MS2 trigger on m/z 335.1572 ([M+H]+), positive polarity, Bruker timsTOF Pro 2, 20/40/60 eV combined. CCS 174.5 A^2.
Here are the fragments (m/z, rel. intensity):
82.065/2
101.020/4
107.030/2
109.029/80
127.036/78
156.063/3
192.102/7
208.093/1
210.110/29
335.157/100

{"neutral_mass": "334.1493", "precursor_ion": "C18H21F2N2O2+", "fragments": "210.110 C12H14F2N+; 127.036 C7H5F2+; 109.029 C6H5O2+", "formula": "C18H20F2N2O2", "groups": "amide; tertiary amine; benzene ring; piperidine; furan; aryl fluoride", "smiles": "Cc1occc1C(=O)NC1CCN(Cc2cccc(F)c2F)CC1"}
